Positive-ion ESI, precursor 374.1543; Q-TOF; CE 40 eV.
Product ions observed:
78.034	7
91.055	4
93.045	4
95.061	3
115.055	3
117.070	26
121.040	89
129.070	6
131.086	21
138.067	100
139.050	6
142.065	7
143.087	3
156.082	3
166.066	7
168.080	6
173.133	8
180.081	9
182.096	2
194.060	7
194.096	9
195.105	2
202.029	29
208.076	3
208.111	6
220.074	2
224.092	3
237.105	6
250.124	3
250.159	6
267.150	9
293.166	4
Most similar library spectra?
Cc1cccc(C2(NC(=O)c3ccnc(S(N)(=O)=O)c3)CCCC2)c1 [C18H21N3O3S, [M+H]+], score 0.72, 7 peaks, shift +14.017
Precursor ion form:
[M+H]+
Which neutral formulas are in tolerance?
C14H26F3N3OS2 (+0.2 ppm), C19H23N3O3S (+2.7 ppm), C15H27Cl2F2N3O (-7.8 ppm), C16H25Cl2N5O (+9.1 ppm); 84 CHNOPSFCl formulas within 10 ppm
What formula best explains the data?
C19H23N3O3S
Top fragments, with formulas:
131.086 C10H11+, 121.040 C6H5N2O+, 117.070 C9H9+
Proposed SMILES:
CC1(C)CCc2ccccc2C(NC(=O)c2ccnc(S(N)(=O)=O)c2)C1
Best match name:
N-{7,7-dimethyl-6,7,8,9-tetrahydro-5H-benzo[7]annulen-5-yl}-2-sulfamoylpyridine-4-carboxamide
